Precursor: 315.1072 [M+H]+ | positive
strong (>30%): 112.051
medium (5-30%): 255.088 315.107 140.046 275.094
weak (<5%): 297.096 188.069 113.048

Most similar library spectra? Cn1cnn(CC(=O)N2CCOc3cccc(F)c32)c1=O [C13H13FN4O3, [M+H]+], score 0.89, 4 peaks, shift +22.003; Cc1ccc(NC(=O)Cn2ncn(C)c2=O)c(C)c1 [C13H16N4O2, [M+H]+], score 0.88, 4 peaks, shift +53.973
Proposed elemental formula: C13H13F3N4O2
Anyone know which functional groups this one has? amide; benzene ring; trifluoromethyl
Structure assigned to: 2-(4-methyl-5-oxo-4,5-dihydro-1H-1,2,4-triazol-1-yl)-N-[2-methyl-6-(trifluoromethyl)phenyl]acetamide
Write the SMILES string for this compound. Cc1cccc(C(F)(F)F)c1NC(=O)Cn1ncn(C)c1=O
Instrument: Bruker timsTOF Pro 2
CE: 20 eV
Collision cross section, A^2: 163.8
